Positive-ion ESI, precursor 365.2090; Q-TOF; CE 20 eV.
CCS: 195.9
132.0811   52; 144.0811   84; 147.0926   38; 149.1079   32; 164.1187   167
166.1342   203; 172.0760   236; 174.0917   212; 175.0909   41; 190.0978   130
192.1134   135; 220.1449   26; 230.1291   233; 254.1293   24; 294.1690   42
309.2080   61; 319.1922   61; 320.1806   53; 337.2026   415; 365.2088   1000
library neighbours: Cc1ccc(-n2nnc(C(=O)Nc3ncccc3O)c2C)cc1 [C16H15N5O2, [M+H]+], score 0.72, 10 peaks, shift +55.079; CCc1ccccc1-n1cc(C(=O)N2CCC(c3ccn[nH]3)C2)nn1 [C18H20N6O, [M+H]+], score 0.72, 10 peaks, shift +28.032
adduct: [M+H]+
formula: C20H24N6O
precursor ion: C20H25N6O+
fragments: 192.1134 C10H14N3O+, 166.1342 C9H16N3+, 164.1187 C9H14N3+
smiles: Cc1cccc(-n2nnc(C(=O)N3CCCC(c4cc(C)n[nH]4)C3)c2C)c1
